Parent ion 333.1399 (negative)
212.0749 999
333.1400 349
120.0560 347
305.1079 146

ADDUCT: [M-H]-
FORMULA: C16H22N4O2S
FRAGMENTS: 305.1079 C14H17N4O2S-, 212.0749 C10H14NO2S-, 120.0560 C6H6N3-
GROUPS: sulfonamide, benzene ring
SMILES: CCc1ccc(S(=O)(=O)NC2(c3nnc[nH]3)CCC2)cc1CC
INSTRUMENT: Bruker timsTOF Pro 2
COLLISION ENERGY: 20 eV
CCS: 177.8
